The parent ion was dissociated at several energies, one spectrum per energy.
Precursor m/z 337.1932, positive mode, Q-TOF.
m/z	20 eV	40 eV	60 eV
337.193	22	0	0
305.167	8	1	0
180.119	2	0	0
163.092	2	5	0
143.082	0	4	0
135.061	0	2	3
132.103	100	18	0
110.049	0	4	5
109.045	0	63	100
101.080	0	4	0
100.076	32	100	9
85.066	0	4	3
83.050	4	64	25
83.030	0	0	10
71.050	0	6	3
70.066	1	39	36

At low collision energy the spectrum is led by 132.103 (C6H14NO2+); at high energy, 109.045 (C7H6F+) takes over.
ADDUCT	[M+H]+
FORMULA	C18H25FN2O3
SMILES	COC1CCOCC1NC(=O)NCC1(c2ccc(F)cc2)CCC1
